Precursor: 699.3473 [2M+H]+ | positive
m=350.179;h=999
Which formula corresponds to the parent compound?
C17H21F2N5O
What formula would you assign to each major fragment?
350.179 C17H22F2N5O+
Instrument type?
Bruker timsTOF Pro 2
Collision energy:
20 eV
Collision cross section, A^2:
242.9
